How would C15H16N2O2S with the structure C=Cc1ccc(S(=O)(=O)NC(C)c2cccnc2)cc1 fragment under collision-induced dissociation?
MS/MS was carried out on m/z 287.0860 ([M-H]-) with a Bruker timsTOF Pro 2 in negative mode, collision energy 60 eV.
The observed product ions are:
intense (over 30%): 103.053 / 103.056 / 119.051
faint (up to 5%): 168.064 / 172.045
CCS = 176.3
